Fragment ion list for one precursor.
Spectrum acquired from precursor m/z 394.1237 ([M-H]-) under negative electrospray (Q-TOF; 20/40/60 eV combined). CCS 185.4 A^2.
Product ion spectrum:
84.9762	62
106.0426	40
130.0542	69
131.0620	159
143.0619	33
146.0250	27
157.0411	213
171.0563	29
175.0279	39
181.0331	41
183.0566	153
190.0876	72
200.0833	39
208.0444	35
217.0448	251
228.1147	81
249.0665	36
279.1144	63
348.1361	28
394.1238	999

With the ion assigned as [M-H]-, the free molecule has mass 394.1237 + 1.0073 = 395.1310.
My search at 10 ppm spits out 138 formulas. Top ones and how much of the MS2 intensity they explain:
C14H21N9OS2 -0.2 ppm, 100%
C18H22FN3O4S -1.3 ppm, 98%
C21H21N3O3S +1.6 ppm, 100%
C16H16F3N7O2 -2.0 ppm, 96%
C19H26NO4PS -2.6 ppm, 100%
No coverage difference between C21H21N3O3S and C14H21N9OS2 was observed; formula = C21H21N3O3S (+1.6 ppm, RDBE 13).
Identify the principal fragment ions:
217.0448 C11H9N2OS-, loss of C10H11NO2
190.0876 C11H12NO2-, loss of C10H8N2OS
183.0566 C11H7N2O-, loss of C10H13NO2S
157.0411 C9H5N2O-, loss of C12H15NO2S
131.0620 C8H7N2-, loss of C13H13NO3S
Substructure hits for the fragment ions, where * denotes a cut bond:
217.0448 *SCC(*)C(=O)Nc1ccc2[nH]ccc2c1
183.0566 *CC(*)C(=O)Nc1ccc2[nH]ccc2c1
157.0411 *C(=O)Nc1ccc2[nH]ccc2c1
131.0620 *Nc1ccc2[nH]ccc2c1
Hit: 3-(4-ethoxybenzoyl)-N-(1H-indol-5-yl)-1,3-thiazolidine-4-carboxamide, C21H21N3O3S, CCOc1ccc(C(=O)N2CSCC2C(=O)Nc2ccc3[nH]ccc3c2)cc1
